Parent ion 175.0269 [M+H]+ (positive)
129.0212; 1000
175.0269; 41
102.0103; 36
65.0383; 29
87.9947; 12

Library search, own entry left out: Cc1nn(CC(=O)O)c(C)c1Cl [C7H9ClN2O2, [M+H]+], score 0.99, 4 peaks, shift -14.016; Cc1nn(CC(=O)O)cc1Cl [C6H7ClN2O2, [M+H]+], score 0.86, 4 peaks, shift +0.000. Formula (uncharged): C6H7ClN2O2. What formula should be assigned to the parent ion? C6H8ClN2O2+. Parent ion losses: CH2O2 (formic acid (or H2O + CO)) to 129.0212. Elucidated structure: Cc1c(Cl)cnn1CC(=O)O. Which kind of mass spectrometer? Orbitrap ID-X. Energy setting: NCE 30%.
